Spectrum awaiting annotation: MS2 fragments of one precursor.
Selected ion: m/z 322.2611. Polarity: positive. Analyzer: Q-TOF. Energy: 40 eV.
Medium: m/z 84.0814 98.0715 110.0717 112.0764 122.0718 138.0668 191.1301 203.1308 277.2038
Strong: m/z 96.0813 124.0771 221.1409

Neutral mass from [M+H]+: 322.2611 - 1.0073 = 321.2538 Da.
How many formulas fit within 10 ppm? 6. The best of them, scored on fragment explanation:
C14H32FN5O2 -0.6 ppm, 20%
C15H36N3O2P -2.1 ppm, 5%
C17H31N5O +3.0 ppm, 83%
C14H35N5OS -7.5 ppm, 5%
Formula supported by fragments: C17H31N5O, +3.0 ppm, RDBE 5.
Main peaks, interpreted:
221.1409 C11H17N4O+, loss of C6H15N
138.0668 C6H8N3O+, loss of C11H24N2
124.0771 C7H10NO+, loss of C10H22N4
110.0717 C5H8N3+, loss of C12H24N2O
96.0813 C6H10N+, loss of C11H22N4O
Correct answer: Cc1cc(NC(=O)CN2CCCC(N(C)C)C2)n(C(C)(C)C)n1 with formula C17H31N5O
